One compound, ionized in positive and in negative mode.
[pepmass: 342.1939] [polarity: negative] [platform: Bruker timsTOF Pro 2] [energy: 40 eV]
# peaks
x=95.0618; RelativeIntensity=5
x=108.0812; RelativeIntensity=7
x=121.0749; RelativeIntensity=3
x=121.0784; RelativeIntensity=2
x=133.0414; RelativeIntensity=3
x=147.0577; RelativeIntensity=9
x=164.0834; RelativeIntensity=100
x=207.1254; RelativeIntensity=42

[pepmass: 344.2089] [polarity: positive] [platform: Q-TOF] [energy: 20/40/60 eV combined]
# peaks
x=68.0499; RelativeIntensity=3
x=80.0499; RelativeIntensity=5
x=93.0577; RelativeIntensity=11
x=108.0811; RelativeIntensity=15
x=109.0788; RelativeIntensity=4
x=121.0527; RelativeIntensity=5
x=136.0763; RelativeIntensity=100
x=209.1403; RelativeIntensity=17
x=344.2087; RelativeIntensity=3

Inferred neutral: 343.2012 from 342.1939 as [M-H]-; 343.2016 from 344.2089 as [M+H]+
1. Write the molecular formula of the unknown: C18H25N5O2
2. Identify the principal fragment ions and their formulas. from the [M-H]- precursor, 207.1254 C10H15N4O-, 164.0834 C8H10N3O-, 147.0577 C8H7N2O-, 108.0812 C7H10N-, 95.0618 C5H7N2-
3. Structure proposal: O=C(c1cc[nH]c1C(C)C)N1CC(C(N)=O)C(c2cnn(C)c2C)C1
